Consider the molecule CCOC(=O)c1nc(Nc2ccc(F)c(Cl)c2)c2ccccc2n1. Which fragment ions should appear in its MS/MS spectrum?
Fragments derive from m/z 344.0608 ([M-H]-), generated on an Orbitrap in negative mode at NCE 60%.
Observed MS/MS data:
mz,intensity,formula
272.0383,100,C14H8ClFN3-
245.0278,38,
209.0506,13,
168.9967,28,
144.0013,70,
142.0402,25,
117.0452,38,
